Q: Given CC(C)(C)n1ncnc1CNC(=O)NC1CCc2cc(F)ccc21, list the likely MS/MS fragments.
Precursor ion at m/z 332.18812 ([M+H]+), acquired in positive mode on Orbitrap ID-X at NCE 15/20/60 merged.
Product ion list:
+++ (30-100%): 99.06638 / 135.06027 / 142.07241 / 155.12918 / 100.05019. ++ (5-30%): 70.03969 / 198.13508 / 276.12613 / 181.10865 / 332.18829 / 82.03968 / 115.05393 / 125.04569. + (0-5%): 133.04462.
